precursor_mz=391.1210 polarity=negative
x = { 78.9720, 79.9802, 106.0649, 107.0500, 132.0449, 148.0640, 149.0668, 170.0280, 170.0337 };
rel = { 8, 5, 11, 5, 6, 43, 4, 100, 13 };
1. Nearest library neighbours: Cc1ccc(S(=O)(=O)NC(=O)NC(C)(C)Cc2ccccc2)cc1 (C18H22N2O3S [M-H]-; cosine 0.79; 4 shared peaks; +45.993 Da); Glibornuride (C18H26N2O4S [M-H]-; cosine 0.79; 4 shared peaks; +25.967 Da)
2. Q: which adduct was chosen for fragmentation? [M+HCOO]-
3. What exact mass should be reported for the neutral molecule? 346.1212
4. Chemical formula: C15H18N6O2S
5. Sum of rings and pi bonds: 10
6. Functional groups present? sulfonamide, benzene ring
7. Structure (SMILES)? Cc1ccc(S(=O)(=O)NCCNc2ccc3nc(C)nn3n2)cc1
8. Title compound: 4-methyl-N-[2-({2-methyl-[1,2,4]triazolo[1,5-b]pyridazin-6-yl}amino)ethyl]benzene-1-sulfonamide
9. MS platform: Bruker timsTOF Pro 2
10. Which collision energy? 60 eV
11. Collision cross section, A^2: 179.9
